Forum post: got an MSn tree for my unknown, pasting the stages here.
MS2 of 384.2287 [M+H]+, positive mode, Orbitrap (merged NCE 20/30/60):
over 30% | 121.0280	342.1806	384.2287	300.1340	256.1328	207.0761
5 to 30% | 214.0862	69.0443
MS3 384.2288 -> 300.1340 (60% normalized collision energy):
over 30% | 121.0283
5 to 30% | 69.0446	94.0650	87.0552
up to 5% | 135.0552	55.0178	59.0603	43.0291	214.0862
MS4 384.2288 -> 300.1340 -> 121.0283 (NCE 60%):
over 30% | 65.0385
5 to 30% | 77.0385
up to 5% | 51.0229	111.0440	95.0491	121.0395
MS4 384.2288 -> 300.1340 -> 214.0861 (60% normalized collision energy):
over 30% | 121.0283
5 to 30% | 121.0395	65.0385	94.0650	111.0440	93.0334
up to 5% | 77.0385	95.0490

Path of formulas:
C22H30N3O3+ -(C6H12)-> C16H18N3O3+ -(C9H13N3O)-> C7H5O2+
Formula	C22H29N3O3
Smiles	O=C(NN)C(C)Oc1ccc(C(=O)Nc2c(C(C)C)cccc2C(C)C)cc1
